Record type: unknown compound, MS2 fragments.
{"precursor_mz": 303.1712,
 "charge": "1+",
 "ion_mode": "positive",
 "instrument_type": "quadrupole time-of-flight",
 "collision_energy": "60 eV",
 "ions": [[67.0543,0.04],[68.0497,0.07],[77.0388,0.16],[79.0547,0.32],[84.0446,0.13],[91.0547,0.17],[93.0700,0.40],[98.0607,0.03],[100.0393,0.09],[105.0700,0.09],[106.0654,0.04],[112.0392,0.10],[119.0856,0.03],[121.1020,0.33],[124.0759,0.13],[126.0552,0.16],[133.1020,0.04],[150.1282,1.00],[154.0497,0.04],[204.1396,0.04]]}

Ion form [M+H]+; neutral M computed as 303.1712 - 1.0073 = 302.1639.
22 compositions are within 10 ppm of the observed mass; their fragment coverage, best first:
C14H23FN2O4 -0.9 ppm, 100%
C17H22N2O3 +2.9 ppm, 100%
C11H23N6O2P +6.3 ppm, 100%
Rather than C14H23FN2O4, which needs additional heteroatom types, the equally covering C17H22N2O3 is selected (+2.9 ppm, RDBE 8).
Consistent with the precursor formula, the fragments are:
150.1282 C10H16N+, loss of C7H7NO3
121.1020 C9H13+, loss of C8H10N2O3
93.0700 C7H9+, loss of C10H14N2O3
91.0547 C7H7+, loss of C10H16N2O3
79.0547 C6H7+, loss of C11H16N2O3
Which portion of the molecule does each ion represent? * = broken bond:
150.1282 *N1CC2C3C=CC(CC3)C2C1
79.0547 *C1C=CC(*)CC1
ID: O=C(CCN1C(=O)CCC1=O)N1CC2C3C=CC(CC3)C2C1  FORMULA: C17H22N2O3
